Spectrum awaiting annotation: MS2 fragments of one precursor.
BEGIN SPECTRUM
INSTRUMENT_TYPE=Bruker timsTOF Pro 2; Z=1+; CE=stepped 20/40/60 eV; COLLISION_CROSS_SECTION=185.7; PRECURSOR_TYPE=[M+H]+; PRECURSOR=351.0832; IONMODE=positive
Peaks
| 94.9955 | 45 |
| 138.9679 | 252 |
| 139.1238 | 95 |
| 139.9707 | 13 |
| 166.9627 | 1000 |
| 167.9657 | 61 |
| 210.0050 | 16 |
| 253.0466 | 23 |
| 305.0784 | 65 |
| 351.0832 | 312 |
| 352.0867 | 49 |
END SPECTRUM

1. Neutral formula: C16H18N2O3S2
2. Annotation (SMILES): O=C(O)C(C1CC1)N1CCN(C(=O)c2cc3sccc3s2)CC1
